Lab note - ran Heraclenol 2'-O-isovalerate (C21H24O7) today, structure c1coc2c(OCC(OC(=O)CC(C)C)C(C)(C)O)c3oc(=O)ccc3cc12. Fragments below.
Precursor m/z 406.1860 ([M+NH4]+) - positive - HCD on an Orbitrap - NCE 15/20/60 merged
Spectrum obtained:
57.0699=16 (C4H9+); 67.0542=12 (C5H7+); 145.0286=8; 157.0286=11 (C10H5O2+); 169.1226=14 (C10H17O2+)
173.0238=39 (C10H5O3+); 201.0187=18 (C11H5O4+); 203.0343=29 (C11H7O4+); 241.0863=17 (C15H13O3+); 269.0812=100 (C16H13O4+)
287.0919=21 (C16H15O5+); 371.1487=59 (C21H23O6+)
